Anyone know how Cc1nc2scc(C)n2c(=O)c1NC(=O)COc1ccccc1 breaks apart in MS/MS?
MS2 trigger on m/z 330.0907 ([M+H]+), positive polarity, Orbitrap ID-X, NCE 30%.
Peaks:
194.038	100	C8H8N3OS+
312.080	88	C16H14N3O2S+
236.049	77	C10H10N3O2S+
208.054	61	C9H10N3OS+
206.038	46	C9H8N3OS+
107.049	38	C7H7O+
218.038	37	C10H8N3OS+
166.043	34	C7H8N3S+
